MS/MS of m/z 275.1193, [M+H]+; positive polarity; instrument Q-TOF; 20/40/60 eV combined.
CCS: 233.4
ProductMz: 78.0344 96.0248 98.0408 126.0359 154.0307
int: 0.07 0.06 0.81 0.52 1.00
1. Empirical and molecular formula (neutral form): C15H15FN2O2
2. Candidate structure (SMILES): CCc1ccc(NC(=O)Cn2cc(F)ccc2=O)cc1
